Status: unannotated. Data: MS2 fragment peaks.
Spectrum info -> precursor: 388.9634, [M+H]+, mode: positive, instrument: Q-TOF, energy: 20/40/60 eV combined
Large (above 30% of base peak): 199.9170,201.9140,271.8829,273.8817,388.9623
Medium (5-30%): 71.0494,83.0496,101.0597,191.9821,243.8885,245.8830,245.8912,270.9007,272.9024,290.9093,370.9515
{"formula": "C13H13BrN2O3S2", "smiles": "O=C(NC1(CO)CCOC1)c1csc(-c2ccc(Br)s2)n1"}
